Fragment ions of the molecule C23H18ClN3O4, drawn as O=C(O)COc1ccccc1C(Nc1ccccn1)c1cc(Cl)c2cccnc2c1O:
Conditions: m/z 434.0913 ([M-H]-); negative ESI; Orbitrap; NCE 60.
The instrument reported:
282.0315 ... 999 | 246.0551 ... 200 (C16H8NO2-) | 197.0713 ... 196 (C12H9N2O-) | 178.0059 ... 112 (C9H5ClNO-) | 254.0368 ... 79 | 264.0654 ... 49 | 218.0602 ... 31
